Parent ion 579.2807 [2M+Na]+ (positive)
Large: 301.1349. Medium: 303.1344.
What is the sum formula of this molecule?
C15H22N2OS
Instrument:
Bruker timsTOF Pro 2
CE:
40 eV
CCS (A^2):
237.4
